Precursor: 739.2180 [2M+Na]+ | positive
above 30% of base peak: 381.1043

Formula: C16H17F3N2O4
Instrument: Bruker timsTOF Pro 2
Collision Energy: 40 eV
Ccs: 256.6
